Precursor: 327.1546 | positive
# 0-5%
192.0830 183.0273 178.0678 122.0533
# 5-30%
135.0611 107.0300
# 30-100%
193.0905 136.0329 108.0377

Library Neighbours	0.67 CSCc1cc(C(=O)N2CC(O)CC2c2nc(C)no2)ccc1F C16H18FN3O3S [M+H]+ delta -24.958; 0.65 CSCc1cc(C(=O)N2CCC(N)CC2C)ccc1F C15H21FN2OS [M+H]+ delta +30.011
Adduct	[M+H]+
Formula	C16H23FN2O2S
Fragments	193.0905 C11H12FNO+, 136.0329 C8H5FO+, 108.0377 C7H5F+
Groups	amide; tertiary amine; thioether; benzene ring; morpholine; aryl fluoride
Smiles	c1(F)ccc(C(=O)N(C)CCN2CCOCC2)cc1CSC
Instrument	Bruker timsTOF Pro 2
Collision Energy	60 eV
Ccs	179.3
